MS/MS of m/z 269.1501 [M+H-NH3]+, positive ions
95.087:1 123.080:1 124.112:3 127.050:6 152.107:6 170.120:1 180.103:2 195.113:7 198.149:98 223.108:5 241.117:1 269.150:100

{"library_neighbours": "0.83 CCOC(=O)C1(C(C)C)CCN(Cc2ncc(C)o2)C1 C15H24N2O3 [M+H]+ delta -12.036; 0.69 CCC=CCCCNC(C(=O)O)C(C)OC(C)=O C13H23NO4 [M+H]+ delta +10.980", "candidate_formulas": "C13H23N3O4 (+1.8 ppm), C14H19N7 (-2.9 ppm), C16H22F3N (-3.7 ppm); 12 CHNOPSFCl formulas within 10 ppm", "formula": "C13H23N3O4", "fragments": "198.149 C11H20NO2+; 195.113 C10H15N2O2+; 127.050 C5H7N2O2+", "groups": "ester, amide, imide, tertiary amine, urea, piperidine", "smiles": "CCOC(=O)C1CCC(C)N(CC(=O)NC(N)=O)C1C", "name": "rac-ethyl (2R,3R,6S)-1-[2-(carbamoylamino)-2-oxoethyl]-2,6-dimethylpiperidine-3-carboxylate", "instrument": "Bruker timsTOF Pro 2", "collision_energy": "20 eV", "ccs": "158.1"}
